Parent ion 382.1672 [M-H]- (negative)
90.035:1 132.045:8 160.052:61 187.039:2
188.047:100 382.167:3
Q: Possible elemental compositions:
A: C20H22FN5O2 (-3.3 ppm), C16H26N5O4P (+5.8 ppm), C9H25ClF3N9O2 (-7.1 ppm), C20H25N5OS (-9.1 ppm); 70 CHNOPSFCl formulas within 10 ppm
Q: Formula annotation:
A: C20H22FN5O2
Q: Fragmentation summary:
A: 188.047 C9H6N3O2-; 160.052 C8H6N3O-
Q: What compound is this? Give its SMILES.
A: Cc1[nH]c2ccnn2c(=O)c1CC(=O)N1CCN(c2ccccc2F)CC1C
Q: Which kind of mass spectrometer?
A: Bruker timsTOF Pro 2
Q: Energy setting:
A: 40 eV
Q: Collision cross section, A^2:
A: 188.7
